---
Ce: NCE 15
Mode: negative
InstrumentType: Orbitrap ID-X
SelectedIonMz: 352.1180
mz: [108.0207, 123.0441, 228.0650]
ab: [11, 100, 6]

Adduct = [M-H]-
Formula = C20H19NO5
Precursor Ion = C20H18NO5-
Smiles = COC(=O)c1ccc(C(=O)NCC#CCOc2ccccc2OC)cc1
